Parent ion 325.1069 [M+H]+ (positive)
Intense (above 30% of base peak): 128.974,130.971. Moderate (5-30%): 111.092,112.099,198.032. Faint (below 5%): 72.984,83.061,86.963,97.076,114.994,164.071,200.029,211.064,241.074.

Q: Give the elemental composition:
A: C14H17ClN4O3
Q: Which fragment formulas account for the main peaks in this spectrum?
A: 198.032 C9H9ClNO2+, 128.974 C5H2ClO2+, 112.099 C6H12N2+, 111.092 C6H11N2+
Q: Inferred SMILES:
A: Cc1nc(CN(C)C2CCN(C(=O)c3ccoc3Cl)C2)no1
Q: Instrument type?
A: Bruker timsTOF Pro 2
Q: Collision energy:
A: 40 eV
Q: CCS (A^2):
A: 169.0
